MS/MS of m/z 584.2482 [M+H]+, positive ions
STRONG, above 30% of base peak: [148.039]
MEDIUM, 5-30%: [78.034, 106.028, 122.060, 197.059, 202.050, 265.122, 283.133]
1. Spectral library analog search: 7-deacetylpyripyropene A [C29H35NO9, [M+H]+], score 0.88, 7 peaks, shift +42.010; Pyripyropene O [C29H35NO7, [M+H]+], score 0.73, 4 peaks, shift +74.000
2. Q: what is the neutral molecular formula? C31H37NO10
3. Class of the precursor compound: Lipids and lipid-like molecules > Steroids and steroid derivatives > Hydroxysteroids
4. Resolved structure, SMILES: CC(=O)OCC1(C)C(OC(C)=O)CCC2(C)C1CC(OC(C)=O)C1(C)Oc3cc(-c4cccnc4)oc(=O)c3C(O)C21
5. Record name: Pyripyropene A
6. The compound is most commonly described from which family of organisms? Trichocomaceae
7. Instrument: Orbitrap ID-X
8. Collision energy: 60% (normalized)
